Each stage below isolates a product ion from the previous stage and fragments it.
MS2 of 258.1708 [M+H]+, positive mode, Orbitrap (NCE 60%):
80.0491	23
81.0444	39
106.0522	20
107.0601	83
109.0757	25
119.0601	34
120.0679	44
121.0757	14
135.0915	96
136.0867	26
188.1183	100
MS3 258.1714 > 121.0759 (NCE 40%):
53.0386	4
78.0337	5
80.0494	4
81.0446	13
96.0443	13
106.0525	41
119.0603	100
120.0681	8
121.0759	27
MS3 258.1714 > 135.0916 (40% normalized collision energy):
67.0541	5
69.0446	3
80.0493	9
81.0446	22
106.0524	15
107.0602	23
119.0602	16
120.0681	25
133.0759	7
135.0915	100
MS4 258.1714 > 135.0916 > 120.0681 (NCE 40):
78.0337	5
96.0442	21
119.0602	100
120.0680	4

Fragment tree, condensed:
C14H20N5+ -(C7H11N3)-> C7H9N2+
C14H20N5+ -(C6H9N3)-> C8H11N2+ -(CH3)-> C7H8N2+
formula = C14H19N5
smiles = Cc1cnc(C)c(N2CCC(c3ncc[nH]3)CC2)n1
